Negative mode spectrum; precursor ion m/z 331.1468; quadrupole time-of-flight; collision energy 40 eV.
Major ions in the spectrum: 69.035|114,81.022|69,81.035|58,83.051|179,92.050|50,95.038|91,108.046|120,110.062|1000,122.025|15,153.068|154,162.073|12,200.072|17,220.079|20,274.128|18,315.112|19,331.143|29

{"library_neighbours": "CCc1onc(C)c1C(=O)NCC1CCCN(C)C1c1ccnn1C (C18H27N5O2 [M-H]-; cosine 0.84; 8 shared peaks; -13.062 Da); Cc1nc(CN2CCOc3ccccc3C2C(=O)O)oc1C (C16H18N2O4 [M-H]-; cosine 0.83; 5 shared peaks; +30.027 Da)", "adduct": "[M-H]-", "neutral_mass": "332.1536", "candidate_formulas": "C18H21FN2O3 (+1.4 ppm), C9H26FN6O2PS (-5.7 ppm), C8H25ClN8O2S (+9.4 ppm); 50 CHNOPSFCl formulas within 10 ppm", "formula": "C18H21FN2O3", "fragments": "110.062 C6H8NO-, 108.046 C6H6NO-, 95.038 C5H5NO-, 92.050 C6H6N-, 83.051 C5H7O-, 81.035 C5H5O-, 81.022 C4H3NO-, 69.035 C4H5O-", "smiles": "c1(F)ccc(C2OCCC2CNC(=O)c2c(C)noc2CC)cc1"}
